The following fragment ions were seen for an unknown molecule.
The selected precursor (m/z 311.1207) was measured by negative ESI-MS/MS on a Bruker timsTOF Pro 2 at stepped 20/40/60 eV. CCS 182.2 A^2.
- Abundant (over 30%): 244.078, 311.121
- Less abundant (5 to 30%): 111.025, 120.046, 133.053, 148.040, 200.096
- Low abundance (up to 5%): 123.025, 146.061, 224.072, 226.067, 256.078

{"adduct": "[M-H]-", "formula": "C18H17FN2O2", "smiles": "c1ccc(C(=O)NCC(C)C#N)cc1COc1cccc(F)c1"}
